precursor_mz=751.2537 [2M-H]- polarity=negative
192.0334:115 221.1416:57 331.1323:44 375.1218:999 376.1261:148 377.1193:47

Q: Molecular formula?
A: C18H21ClN4O3
Q: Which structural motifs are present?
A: carboxylic acid, amide, benzene ring, piperidine, aryl chloride
Q: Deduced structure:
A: Cc1nc(C(=O)N2CCCC(CCC(=O)O)C2)nn1-c1ccc(Cl)cc1
Q: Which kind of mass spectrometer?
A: Bruker timsTOF Pro 2
Q: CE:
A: 60 eV
Q: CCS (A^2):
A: 263.4
